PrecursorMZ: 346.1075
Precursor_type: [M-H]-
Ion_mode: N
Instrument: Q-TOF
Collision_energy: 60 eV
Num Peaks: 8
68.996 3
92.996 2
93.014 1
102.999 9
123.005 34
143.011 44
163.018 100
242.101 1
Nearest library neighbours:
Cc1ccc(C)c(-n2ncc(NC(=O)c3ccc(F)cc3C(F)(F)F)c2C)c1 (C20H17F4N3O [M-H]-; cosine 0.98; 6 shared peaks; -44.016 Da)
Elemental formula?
C16H17F4NO3
Which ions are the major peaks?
163.018 C7H3F4-; 143.011 C7H2F3-; 123.005 C7HF2-
Best-matching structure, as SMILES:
O=C(O)CC1CCCN(C(=O)c2ccc(F)cc2C(F)(F)F)CC1
What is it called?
2-{1-[4-fluoro-2-(trifluoromethyl)benzoyl]azepan-4-yl}acetic acid
